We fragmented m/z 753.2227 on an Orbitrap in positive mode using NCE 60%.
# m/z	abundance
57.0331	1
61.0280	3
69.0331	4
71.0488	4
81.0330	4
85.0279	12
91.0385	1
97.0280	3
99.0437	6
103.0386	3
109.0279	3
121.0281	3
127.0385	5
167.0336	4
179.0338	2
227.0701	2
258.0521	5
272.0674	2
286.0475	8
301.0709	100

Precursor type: [M+H]+
Formula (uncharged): C34H40O19
Annotated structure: OC1C(OC2C(COC(=O)CC(C)(O)CC(=O)O)OC(Oc3c(-c4ccc(O)cc4)oc4cc(OC)cc(O)c4c3=O)C(O)C2O)OC(C)C(O)C1O
